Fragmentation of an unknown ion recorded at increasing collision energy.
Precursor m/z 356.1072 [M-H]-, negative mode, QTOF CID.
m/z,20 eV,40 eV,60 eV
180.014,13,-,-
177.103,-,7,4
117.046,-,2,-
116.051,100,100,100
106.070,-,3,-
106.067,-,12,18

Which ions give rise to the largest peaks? 180.014 C8H6NO2S-; 116.051 C8H6N-; 106.067 C7H8N-. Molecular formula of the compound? C18H19N3O3S. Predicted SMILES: Cc1ccccc1NC(=O)CN(C)S(=O)(=O)Cc1ccc(C#N)cc1. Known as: 2-[N-methyl(4-cyanophenyl)methanesulfonamido]-N-(2-methylphenyl)acetamide.
